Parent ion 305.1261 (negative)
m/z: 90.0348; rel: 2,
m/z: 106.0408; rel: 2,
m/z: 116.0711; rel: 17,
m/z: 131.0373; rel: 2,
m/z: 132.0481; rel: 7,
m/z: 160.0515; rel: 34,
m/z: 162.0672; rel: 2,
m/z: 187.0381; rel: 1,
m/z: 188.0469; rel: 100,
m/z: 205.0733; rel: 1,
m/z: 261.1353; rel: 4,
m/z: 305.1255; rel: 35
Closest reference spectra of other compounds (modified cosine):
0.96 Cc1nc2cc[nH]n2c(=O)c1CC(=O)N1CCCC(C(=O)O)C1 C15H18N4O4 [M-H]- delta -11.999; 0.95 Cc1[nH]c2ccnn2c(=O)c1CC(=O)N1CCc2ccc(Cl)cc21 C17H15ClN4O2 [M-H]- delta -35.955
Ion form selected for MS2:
[M-H]-
Chemical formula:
C14H18N4O4
Neutral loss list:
CO2 (carbon dioxide) to 261.1353
Give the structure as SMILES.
Cc1[nH]c2ccnn2c(=O)c1CC(=O)NC(C(=O)O)C(C)C
Name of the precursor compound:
(2R)-3-methyl-2-(2-{5-methyl-7-oxo-4H,7H-pyrazolo[1,5-a]pyrimidin-6-yl}acetamido)butanoic acid
Which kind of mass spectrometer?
Bruker timsTOF Pro 2
Energy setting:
20/40/60 eV combined
CCS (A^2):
166.4
